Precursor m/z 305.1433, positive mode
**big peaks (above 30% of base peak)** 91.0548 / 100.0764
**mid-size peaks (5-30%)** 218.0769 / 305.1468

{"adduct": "[M+H]+", "neutral_mass": "304.1358", "formula": "C15H20N4OS", "fragments": "91.0548 C7H7+", "smiles": "Cn1c(CN2CCOCC2)nnc1SCc1ccccc1", "instrument": "Orbitrap ID-X", "collision_energy": "30% (normalized)"}
